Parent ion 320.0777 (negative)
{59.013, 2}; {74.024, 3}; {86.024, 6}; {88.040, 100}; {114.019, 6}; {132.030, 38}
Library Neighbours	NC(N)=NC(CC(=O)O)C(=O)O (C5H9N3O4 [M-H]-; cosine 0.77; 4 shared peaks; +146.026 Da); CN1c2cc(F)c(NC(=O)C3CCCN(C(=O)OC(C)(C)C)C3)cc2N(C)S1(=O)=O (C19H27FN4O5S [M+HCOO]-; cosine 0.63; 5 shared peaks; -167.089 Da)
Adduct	[M-H]-
Neutral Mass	321.0849
Formula	C15H15NO7
Diagnostic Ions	74.024 = glycinate
Class	Coumarins and derivatives / Hydroxycoumarins
Smiles	Cc1cc(=O)oc2c(CN(CC(=O)O)CC(=O)O)c(O)ccc12
Name	Calcein Blue
Instrument	Orbitrap ID-X
Collision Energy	60% (normalized)
